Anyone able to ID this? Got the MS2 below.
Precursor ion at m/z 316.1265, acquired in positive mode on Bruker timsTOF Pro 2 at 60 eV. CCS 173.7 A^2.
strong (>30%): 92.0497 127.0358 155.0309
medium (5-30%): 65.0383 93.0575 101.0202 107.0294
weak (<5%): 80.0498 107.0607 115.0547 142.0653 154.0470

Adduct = [M+H]+
Formula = C17H15F2N3O
Smiles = Cc1cc(C(=O)N(CCC#N)Cc2cccnc2)c(F)cc1F
Name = N-(2-cyanoethyl)-2,4-difluoro-5-methyl-N-[(pyridin-3-yl)methyl]benzamide
